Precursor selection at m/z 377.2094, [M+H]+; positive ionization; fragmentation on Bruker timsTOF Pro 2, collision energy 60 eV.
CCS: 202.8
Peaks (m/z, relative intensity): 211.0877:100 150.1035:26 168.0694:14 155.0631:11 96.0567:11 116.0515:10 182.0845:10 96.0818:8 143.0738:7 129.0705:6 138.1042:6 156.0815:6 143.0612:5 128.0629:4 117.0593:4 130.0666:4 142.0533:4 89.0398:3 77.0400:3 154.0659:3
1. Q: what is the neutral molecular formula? C21H24N6O
2. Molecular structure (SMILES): O=C(NCc1nnc2n1CCCCC2)c1cc(C2CC2)nn1-c1ccccc1
